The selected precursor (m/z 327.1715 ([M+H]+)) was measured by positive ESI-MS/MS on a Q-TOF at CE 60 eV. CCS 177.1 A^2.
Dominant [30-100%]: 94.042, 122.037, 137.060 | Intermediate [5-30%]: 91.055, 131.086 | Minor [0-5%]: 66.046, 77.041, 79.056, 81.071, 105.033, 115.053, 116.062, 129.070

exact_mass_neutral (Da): 326.1630
Which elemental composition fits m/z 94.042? C6H6O+
Which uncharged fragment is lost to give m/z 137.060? C11H14N2O
Which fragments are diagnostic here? 91.055 = benzyl/tropylium
Give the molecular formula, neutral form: C19H22N2O3
Notes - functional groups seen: phenol, methoxy, urea, benzene ring
SMILES: COc1cc(CNC(=O)NC2(C)Cc3ccccc3C2)ccc1O
